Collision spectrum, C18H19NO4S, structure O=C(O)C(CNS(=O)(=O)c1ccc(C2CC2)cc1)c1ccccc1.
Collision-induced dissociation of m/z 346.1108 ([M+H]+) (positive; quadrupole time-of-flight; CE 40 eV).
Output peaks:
91.0547:173[C7H7+] 119.0494:999[C8H7O+] 134.0600:64[C8H8NO+] 162.0917:633 179.1155:58 188.0722:28 206.0820:824 224.0930:29
CCS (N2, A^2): 266.4
